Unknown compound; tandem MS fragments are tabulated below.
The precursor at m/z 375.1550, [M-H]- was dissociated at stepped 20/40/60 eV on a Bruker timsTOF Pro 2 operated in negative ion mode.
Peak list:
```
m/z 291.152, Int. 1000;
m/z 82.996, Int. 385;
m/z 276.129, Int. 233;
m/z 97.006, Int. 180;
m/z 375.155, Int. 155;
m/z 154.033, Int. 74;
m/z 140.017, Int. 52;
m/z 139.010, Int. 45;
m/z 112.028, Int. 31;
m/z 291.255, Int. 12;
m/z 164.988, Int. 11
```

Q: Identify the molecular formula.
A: C20H25FN2O2S
Q: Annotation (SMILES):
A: CN(CC(=O)NC(CC(C)(C)C)c1ccc(F)cc1)C(=O)c1cccs1
